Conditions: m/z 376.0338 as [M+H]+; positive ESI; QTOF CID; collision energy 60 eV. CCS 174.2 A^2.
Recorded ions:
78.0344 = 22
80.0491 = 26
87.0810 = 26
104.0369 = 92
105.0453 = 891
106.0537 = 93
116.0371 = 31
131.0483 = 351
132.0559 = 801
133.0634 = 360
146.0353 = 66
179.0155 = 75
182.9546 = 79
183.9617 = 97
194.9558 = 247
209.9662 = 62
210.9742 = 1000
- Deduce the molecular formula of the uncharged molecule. C13H18BrN3O3S
- Proposed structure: COC(CS(=O)(=O)Nc1ncc2[nH]ccc2c1Br)C(C)C
- Name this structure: N-{4-bromo-1H-pyrrolo[2,3-c]pyridin-5-yl}-2-methoxy-3-methylbutane-1-sulfonamide
